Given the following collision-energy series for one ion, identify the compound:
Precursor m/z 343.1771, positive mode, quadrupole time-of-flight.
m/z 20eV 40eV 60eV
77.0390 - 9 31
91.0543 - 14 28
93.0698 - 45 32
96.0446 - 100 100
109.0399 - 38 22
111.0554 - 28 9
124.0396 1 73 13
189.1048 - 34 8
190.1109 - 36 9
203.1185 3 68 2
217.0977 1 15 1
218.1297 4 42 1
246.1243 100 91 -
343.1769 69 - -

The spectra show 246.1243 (C13H16N3O2+) as the strongest signal at low energy, with 96.0446 (C5H6NO+) taking its place at high energy.
Question: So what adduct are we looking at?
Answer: [M+H]+
Question: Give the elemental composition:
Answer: C18H22N4O3
Question: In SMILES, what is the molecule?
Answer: Cc1nc(C)c(C(=O)N2CC3CCCC3(c3nnc(C4CC4)o3)C2)o1
